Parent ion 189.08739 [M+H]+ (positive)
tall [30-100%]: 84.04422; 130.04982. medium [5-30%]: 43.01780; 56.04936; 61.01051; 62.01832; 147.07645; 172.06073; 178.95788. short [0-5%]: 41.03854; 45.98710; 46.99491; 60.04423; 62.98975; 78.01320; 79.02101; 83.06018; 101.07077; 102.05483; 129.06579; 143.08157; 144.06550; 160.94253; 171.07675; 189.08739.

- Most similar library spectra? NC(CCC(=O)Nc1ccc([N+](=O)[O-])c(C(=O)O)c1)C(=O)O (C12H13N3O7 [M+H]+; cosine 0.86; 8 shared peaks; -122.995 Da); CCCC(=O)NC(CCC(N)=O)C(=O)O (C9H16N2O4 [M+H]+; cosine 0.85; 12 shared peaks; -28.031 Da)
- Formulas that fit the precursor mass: C7H12N2O4 (+2.2 ppm), C8H8N6 (-4.9 ppm)
- Neutral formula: C7H12N2O4
- Which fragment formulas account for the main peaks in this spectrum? 172.06073 C7H10NO4+; 147.07645 C5H11N2O3+; 130.04982 C5H8NO3+; 129.06579 C5H9N2O2+; 84.04422 C4H6NO+; 56.04936 C3H6N+; 43.01780 C2H3O+; 41.03854 C3H5+
- Which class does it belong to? Amino acids, peptides, and analogues
- Annotated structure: O=C(C)NC(CCC(N)=O)C(=O)O
- Molecule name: N-Acetyl-L-glutamine
- What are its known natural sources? Caenorhabditis elegans
- Instrument: Orbitrap ID-X
- Collision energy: NCE 15/20/60 merged
